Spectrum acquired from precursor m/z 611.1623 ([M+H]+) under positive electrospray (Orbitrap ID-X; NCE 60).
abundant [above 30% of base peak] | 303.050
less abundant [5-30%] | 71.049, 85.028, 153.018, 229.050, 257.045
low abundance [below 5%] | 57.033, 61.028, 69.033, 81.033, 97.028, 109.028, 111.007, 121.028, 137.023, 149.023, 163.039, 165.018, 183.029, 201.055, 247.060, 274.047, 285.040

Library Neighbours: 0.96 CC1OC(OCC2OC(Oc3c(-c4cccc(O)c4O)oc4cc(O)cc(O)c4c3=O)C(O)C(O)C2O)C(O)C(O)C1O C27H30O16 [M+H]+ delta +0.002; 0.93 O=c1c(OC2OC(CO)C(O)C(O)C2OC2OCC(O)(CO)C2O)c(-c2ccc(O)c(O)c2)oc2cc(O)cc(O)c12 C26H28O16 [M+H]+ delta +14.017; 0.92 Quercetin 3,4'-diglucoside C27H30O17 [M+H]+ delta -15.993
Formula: C27H30O16
Np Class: Shikimates and Phenylpropanoids; Flavonoids; Flavonols
Groups: phenol; alcohol; glycoside; benzene ring
Smiles: CC1OC(OCC2OC(Oc3c(-c4ccc(O)c(O)c4)oc4cc(O)cc(O)c4c3=O)C(O)C(O)C2O)C(O)C(O)C1O
